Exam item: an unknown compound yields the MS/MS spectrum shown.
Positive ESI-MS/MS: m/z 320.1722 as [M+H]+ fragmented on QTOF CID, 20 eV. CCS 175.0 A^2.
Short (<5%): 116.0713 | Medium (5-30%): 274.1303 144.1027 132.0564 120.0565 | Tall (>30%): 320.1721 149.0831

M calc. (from [M+H]+): 320.1722 - 1.0073 = 319.1649 Da
21 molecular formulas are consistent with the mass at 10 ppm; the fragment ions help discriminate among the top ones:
C15H21N5O3 +1.5 ppm, 100%
C12H22FN5O4 -2.1 ppm, 100%
C13H20F3N5O +9.2 ppm, 92%
C10H19F2N9O -9.8 ppm, 92%
Equal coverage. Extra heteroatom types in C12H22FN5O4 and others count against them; C15H21N5O3 stands (+1.5 ppm, RDBE 8).
The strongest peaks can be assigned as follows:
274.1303 C13H16N5O2+, loss of ethanol (C2H6O)
149.0831 C7H9N4+, loss of C8H13NO3
144.1027 C7H14NO2+, loss of C8H8N4O
132.0564 C7H6N3+, loss of C8H16N2O3
120.0565 C6H6N3+, loss of C9H16N2O3
Best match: CCOC(=O)NC(C(=O)NCc1nnc2ccccn12)C(C)C [C15H21N5O3]
